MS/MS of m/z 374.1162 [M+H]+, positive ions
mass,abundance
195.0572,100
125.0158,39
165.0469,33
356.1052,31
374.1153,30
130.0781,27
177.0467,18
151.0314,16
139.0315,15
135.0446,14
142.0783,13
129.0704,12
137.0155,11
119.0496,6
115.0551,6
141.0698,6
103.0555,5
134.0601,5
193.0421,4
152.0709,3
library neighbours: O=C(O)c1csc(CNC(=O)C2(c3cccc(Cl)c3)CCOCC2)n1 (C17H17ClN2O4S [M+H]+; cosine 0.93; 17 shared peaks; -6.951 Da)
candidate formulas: C20H20ClNO4 (+2.2 ppm), C10H19Cl2F2N9 (-5.2 ppm), C18H19ClF3NO2 (+8.8 ppm); 117 CHNOPSFCl formulas within 10 ppm
formula: C20H20ClNO4
fragments: 356.1052 C20H19ClNO3+, 195.0572 C11H12ClO+, 177.0467 C11H10Cl+, 165.0469 C10H10Cl+, 151.0314 C9H8Cl+, 139.0315 C8H8Cl+, 130.0781 C10H10+, 125.0158 C7H6Cl+
groups: carboxylic acid, amide, benzene ring, aryl chloride
smiles: O=C(O)c1cccc(CNC(=O)C2(c3cccc(Cl)c3)CCOCC2)c1
instrument: Bruker timsTOF Pro 2
collision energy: stepped 20/40/60 eV
ccs: 184.0
